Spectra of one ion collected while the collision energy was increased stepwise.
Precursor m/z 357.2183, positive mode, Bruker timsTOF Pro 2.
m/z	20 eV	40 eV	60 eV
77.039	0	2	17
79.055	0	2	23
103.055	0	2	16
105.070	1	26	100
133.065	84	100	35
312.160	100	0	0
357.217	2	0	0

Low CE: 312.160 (C19H22NO3+) most intense. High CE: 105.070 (C8H9+) most intense.
1. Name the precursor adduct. [M+H]+
2. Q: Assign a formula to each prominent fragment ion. 312.160 C19H22NO3+, 133.065 C9H9O+, 105.070 C8H9+, 103.055 C8H7+, 79.055 C6H7+, 77.039 C6H5+
3. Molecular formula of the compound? C21H28N2O3
4. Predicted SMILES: COc1ccc(C(CNC(=O)c2cc(C)cc(C)c2)N(C)C)cc1OC
